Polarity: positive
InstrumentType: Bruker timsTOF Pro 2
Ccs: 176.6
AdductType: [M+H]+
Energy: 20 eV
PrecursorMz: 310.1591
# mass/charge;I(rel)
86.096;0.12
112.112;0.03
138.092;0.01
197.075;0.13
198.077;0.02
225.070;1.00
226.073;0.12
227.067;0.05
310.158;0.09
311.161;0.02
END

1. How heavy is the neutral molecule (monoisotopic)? 309.1511
2. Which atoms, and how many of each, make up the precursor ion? C15H24N3O2S+
3. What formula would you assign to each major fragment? 225.070 C10H13N2O2S+; 197.075 C9H13N2OS+; 86.096 C5H12N+
4. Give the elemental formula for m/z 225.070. C10H13N2O2S+
5. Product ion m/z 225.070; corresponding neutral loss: C5H11N
6. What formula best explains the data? C15H23N3O2S
7. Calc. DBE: 6
8. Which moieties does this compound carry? amide, thioether, pyrimidine
9. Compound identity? N-cyclopentyl-2-[(4-hydroxy-6-propylpyrimidin-2-yl)sulfanyl]propanamide
10. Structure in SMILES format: CCCc1cc(O)nc(SC(C)C(=O)NC2CCCC2)n1
